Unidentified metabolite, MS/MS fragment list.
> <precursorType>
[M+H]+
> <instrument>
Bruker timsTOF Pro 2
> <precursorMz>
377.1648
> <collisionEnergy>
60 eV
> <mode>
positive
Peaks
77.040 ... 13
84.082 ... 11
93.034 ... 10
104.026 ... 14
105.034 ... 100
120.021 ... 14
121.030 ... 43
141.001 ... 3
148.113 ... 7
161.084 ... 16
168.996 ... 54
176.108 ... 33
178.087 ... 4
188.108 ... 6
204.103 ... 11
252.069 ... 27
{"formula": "C18H24N4O3S", "groups": "amide; sulfonamide; benzene ring; piperidine; imidazole", "smiles": "O=C(NCCCn1ccnc1)c1cccc(S(=O)(=O)N2CCCCC2)c1"}
